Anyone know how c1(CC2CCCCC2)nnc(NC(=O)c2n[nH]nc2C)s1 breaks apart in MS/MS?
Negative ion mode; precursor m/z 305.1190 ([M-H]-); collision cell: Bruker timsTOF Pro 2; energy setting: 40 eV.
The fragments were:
short (<5%): 122.035,135.093,305.119 | medium (5-30%): 72.986,79.029,82.040,107.035,234.106 | tall (>30%): 150.042,196.091
